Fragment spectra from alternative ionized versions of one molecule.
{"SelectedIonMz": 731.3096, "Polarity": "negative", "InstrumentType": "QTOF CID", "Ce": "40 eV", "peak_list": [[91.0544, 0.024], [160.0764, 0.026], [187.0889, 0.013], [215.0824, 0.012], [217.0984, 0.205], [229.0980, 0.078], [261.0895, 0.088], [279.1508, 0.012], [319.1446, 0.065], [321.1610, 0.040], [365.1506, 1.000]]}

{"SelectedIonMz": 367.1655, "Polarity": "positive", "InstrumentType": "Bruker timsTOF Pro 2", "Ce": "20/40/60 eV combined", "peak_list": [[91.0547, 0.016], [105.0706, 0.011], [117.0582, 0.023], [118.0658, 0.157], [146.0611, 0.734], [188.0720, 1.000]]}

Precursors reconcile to 366.1584 from 731.3096 as [2M-H]-; 366.1582 from 367.1655 as [M+H]+.
Q: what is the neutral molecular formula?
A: C21H22N2O4
Q: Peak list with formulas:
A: from the [M+H]+ precursor, 188.0720 C11H10NO2+; 146.0611 C9H8NO+; 118.0658 C8H8N+
Q: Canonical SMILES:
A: CC(=O)N1CCc2cc(C(=O)N(CCc3ccccc3)CC(=O)O)ccc21
